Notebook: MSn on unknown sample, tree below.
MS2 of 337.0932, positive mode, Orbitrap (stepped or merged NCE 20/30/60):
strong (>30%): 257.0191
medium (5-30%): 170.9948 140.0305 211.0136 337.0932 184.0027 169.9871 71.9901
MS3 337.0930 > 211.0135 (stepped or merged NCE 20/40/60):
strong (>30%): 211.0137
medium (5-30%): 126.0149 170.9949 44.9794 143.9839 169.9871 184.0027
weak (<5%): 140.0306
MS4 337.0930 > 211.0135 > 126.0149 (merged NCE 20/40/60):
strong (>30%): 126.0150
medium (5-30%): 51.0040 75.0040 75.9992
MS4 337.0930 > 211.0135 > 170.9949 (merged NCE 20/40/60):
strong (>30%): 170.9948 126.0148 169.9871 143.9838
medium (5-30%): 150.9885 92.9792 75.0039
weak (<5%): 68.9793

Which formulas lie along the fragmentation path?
C15H15F2N4OS+ -(C6H10N2O)-> C9H5F2N2S+ -(C3H3NS)-> C6H2F2N+
C15H15F2N4OS+ -(C6H10N2O)-> C9H5F2N2S+ -(C2H2N)-> C7H3F2NS+
ADDUCT	[M+H]+
FORMULA	C15H14F2N4OS
SMILES	CC(C#N)CN(C)C(=O)c1csc(Nc2cc(F)cc(F)c2)n1
